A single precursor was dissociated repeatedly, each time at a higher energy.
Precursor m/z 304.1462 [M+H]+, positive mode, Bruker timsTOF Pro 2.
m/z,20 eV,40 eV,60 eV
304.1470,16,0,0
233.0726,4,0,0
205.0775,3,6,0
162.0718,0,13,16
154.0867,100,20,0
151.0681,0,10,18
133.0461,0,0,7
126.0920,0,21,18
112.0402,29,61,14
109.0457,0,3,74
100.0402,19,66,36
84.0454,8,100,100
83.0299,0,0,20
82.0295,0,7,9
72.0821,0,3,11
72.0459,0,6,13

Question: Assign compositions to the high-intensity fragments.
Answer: 151.0681 C8H8FN2+, 126.0920 C7H12NO+, 109.0457 C7H6F+, 84.0454 C4H6NO+, 72.0821 C4H10N+, 72.0459 C3H6NO+
Question: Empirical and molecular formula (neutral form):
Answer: C16H18FN3O2
Question: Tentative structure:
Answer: Cc1cc(-c2noc(CCC(=O)N3CC(C)C3)n2)ccc1F
